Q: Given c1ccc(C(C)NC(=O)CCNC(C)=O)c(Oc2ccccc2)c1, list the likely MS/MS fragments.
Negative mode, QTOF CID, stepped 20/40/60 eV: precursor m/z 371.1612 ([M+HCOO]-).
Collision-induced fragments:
strong (>30%): 205.098 325.155
medium (5-30%): 92.050 93.034 134.061 163.087 169.066
weak (<5%): 146.061 195.081
CCS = 199.1
